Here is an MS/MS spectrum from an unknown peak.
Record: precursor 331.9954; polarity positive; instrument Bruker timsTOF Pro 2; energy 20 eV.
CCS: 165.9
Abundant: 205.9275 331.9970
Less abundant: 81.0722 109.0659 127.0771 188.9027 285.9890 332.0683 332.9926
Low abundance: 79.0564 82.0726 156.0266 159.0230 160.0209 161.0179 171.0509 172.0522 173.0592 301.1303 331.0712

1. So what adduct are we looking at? [M+H]+
2. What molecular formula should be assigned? C12H14BrNO3S
3. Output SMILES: O=C(NC1CCC(C(=O)O)CC1)c1sccc1Br
